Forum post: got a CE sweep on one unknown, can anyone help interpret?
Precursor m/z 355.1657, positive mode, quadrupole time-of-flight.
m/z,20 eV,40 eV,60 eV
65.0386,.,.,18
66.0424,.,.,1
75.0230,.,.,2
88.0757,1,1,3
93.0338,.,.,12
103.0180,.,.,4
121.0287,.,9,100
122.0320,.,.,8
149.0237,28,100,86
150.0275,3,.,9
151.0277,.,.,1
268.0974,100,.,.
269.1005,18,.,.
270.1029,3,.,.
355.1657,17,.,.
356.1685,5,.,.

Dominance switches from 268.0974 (C16H14NO3+) to 121.0287 (C7H5O2+) across the collision energy range.
- What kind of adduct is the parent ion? [M+H]+
- Top-ranked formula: C20H22N2O4
- Structure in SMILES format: O=C(O)c1cccc(C(=O)NCC(c2ccccc2)N2CCOCC2)c1
